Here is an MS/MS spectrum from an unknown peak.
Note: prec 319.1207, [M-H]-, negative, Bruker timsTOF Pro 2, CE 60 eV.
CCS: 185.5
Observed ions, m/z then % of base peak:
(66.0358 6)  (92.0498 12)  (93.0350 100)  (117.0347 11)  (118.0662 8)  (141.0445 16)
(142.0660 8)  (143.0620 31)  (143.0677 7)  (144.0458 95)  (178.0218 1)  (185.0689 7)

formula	C18H16N4O2
smiles	c1cc(CNC(=O)Nc2ccnc(Oc3ccccc3)c2)ccn1
name	1-(2-phenoxypyridin-4-yl)-3-[(pyridin-4-yl)methyl]urea
